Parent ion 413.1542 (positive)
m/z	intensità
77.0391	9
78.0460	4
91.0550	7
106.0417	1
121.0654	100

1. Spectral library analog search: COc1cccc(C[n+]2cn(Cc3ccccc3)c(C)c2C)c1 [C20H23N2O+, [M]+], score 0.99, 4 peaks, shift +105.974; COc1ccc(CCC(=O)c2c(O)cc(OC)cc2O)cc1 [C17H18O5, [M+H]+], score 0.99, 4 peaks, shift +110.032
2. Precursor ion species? [M+H]+
3. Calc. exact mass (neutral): 412.1457
4. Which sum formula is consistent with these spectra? C22H24N2O4S
5. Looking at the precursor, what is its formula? C22H25N2O4S+
6. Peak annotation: 121.0654 C8H9O+, 91.0550 C7H7+, 78.0460 C6H6+, 77.0391 C6H5+
7. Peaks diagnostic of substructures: 121.0654 = methoxybenzyl, 91.0550 = benzyl/tropylium, 77.0391 = phenyl
8. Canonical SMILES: c1cc(OC)ccc1CN(Cc1ncc(-c2ccccc2)o1)C1CCS(=O)(=O)C1
9. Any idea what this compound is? 3-{[(4-methoxyphenyl)methyl][(5-phenyl-1,3-oxazol-2-yl)methyl]amino}-1lambda6-thiolane-1,1-dione
10. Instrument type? Bruker timsTOF Pro 2
11. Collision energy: 60 eV
12. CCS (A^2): 189.6
